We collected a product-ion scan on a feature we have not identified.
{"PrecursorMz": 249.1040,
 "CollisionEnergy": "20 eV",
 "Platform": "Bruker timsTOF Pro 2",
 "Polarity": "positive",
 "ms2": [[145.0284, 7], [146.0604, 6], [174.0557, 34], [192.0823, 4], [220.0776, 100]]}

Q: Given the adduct [M+H]+, what is the neutral mass? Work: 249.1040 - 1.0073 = 248.0967 Da.
Mass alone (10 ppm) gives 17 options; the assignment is C13H13FN2O2, error +2.5 ppm, RDBE 8.
Product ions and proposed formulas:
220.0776 C12H11FNO2+, loss of CH3N
192.0823 C11H11FNO+, loss of C2H3NO
174.0557 C10H8NO2+, loss of C3H6FN
146.0604 C9H8NO+, loss of C4H6FNO
145.0284 C9H5O2+, loss of C4H9FN2
Putative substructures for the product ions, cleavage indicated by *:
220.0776 *C(=O)c1ccccc1C(*)C(=O)N1CC(F)C1
192.0823 *c1ccccc1C(*)C(=O)N1CC(F)C1
174.0557 *C(=O)C1CNC(=O)c2ccccc21
146.0604 *C1CNC(=O)c2ccccc21
What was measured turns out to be O=C1NCC(C(=O)N2CC(F)C2)c2ccccc21, i.e. C13H13FN2O2.
